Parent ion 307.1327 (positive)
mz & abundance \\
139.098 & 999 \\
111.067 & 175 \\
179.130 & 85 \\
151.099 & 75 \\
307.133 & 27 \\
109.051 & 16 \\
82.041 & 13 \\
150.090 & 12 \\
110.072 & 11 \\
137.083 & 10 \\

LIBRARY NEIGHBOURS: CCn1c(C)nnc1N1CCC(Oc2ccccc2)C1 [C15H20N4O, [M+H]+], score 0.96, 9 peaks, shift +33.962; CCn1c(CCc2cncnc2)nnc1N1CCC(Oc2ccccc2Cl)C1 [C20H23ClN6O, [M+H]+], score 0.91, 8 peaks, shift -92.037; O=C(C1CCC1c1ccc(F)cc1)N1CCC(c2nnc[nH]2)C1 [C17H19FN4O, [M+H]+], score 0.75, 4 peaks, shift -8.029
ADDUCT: [M+H]+
FORMULA: C15H19ClN4O
FRAGMENTS: 179.130 C9H15N4+; 139.098 C6H11N4+; 111.067 C4H7N4+
SMILES: C(C)n1c(C)nnc1N1CCC(Oc2ccccc2Cl)C1
INSTRUMENT: Bruker timsTOF Pro 2
COLLISION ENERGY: 40 eV
CCS: 166.3
